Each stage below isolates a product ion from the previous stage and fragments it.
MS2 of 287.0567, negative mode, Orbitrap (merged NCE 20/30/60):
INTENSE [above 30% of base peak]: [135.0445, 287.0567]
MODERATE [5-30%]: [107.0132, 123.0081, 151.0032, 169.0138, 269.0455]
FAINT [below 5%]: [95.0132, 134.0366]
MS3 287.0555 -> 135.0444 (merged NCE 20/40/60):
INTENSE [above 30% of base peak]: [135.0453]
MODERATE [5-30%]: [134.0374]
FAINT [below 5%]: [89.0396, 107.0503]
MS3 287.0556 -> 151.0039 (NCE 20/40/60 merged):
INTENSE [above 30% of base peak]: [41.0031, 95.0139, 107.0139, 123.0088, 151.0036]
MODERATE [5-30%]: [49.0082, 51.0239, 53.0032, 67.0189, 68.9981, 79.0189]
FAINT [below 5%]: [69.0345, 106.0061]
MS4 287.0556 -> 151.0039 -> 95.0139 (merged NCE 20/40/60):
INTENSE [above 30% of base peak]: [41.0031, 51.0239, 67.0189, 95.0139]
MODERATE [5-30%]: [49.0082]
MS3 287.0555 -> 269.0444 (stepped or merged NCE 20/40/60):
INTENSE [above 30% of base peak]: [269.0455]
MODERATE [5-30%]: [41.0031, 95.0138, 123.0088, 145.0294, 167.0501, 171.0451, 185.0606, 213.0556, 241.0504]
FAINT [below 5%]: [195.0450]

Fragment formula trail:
C15H11O6- -(C7H4O4)-> C8H7O2-
C15H11O6- -(C8H8O2)-> C7H3O4- -(C2O2)-> C5H3O2-
C15H11O6- -(H2O)-> C15H9O5-
Q: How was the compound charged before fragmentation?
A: [M-H]-
Q: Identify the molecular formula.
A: C15H12O6
Q: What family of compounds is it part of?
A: Phenylpropanoids and polyketides / Flavonoids
Q: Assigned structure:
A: C1(c2ccc(O)c(O)c2)CC(=O)c2ccc(O)c(O)c2O1
Q: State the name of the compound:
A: Isookanin
Q: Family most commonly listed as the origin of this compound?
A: Fabaceae
